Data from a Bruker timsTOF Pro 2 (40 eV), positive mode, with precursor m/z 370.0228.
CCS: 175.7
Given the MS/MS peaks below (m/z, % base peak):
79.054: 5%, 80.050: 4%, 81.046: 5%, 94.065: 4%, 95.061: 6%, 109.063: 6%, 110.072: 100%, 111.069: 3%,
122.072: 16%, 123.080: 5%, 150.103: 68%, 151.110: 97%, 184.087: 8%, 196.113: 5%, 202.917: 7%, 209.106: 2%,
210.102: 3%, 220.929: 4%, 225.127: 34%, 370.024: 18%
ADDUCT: [M+H]+
FORMULA: C14H16BrN3O2S
SMILES: O=S(=O)(Nc1cc(C2CCCC2)[nH]n1)c1ccccc1Br
